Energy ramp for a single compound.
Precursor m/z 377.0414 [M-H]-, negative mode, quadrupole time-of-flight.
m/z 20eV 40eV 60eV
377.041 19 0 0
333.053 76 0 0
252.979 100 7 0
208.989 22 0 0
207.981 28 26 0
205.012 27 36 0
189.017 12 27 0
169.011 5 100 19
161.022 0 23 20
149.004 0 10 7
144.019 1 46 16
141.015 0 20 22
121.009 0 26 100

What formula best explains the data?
C14H13F3N2O5S
SMILES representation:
CCc1onc(C)c1NS(=O)(=O)c1ccc(C(=O)O)c(C(F)(F)F)c1
